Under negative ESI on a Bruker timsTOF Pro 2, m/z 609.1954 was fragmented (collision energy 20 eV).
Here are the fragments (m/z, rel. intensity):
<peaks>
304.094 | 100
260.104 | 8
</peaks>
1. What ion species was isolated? [2M-H]-
2. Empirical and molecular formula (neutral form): C14H15N3O5
3. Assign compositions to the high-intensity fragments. 304.094 C14H14N3O5-, 260.104 C13H14N3O3-
4. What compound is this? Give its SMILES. CC(C)N1C(=O)CC(NC(=O)c2ccc(C(=O)O)nc2)C1=O
